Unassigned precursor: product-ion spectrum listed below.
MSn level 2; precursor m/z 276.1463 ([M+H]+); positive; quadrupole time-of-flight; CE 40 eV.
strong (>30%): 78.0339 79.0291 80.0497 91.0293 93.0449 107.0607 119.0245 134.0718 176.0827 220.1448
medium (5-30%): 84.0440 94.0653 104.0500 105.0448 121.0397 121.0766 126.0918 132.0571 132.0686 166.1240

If [M+H]+ is correct, the neutral compound is 276.1463 - 1.0073 = 275.1390 Da.
12 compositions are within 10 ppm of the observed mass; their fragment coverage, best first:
C13H17N5O2 +2.9 ppm, 100%
C8H18ClN9 +6.0 ppm, 68%
C10H18FN5O3 -1.3 ppm, 61%
C11H22N3O3P -3.1 ppm, 61%
C10H21N5O2S -9.3 ppm, 47%
Fragment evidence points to C13H17N5O2; deviation +2.9 ppm, 8 rings plus double bonds.
Main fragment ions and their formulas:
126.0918 C7H12NO+, loss of C6H6N4O
94.0653 C6H8N+, loss of C7H10N4O2
84.0440 C4H6NO+, loss of C9H12N4O
80.0497 C5H6N+, loss of C8H12N4O2
78.0339 C5H4N+, loss of C8H14N4O2
Suggested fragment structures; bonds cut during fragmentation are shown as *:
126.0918 *N1CCOC(CCC)C1
84.0440 *C1CN(*)CCO1
What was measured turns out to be CCCC1CN(C(=O)c2ccc3nnnn3c2)CCO1, i.e. C13H17N5O2.
